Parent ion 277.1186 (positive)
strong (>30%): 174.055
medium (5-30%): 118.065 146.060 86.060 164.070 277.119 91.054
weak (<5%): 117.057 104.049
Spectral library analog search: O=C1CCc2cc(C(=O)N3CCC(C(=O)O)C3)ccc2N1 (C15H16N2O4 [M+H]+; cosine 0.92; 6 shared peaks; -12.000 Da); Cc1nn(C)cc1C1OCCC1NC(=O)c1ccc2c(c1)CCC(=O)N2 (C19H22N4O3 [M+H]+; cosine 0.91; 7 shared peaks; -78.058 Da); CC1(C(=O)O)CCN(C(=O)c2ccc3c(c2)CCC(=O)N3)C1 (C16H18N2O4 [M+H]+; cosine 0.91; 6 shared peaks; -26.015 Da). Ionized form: [M+H]+. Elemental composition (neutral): C14H16N2O4. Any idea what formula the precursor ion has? C14H17N2O4+. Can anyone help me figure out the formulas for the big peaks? 174.055 C10H8NO2+, 146.060 C9H8NO+, 118.065 C8H8N+, 91.054 C7H7+, 86.060 C4H8NO+. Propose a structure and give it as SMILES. O=C(O)CCCNC(=O)c1ccc2c(c1)CCC(=O)N2. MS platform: Orbitrap ID-X. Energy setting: stepped or merged NCE 15/20/60.
